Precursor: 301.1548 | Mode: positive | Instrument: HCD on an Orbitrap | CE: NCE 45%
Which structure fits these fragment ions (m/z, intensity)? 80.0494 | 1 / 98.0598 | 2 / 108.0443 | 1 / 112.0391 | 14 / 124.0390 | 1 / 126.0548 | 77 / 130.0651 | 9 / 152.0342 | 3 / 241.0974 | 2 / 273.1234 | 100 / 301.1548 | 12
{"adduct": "[M+H]+", "neutral_mass": "300.1474", "fragments": "273.1234 C15H17N2O3+, 130.0651 C9H8N+, 126.0548 C6H8NO2+", "formula": "C17H20N2O3", "smiles": "CCOc1cn(C)c(C(=O)Nc2ccccc2CC)cc1=O"}
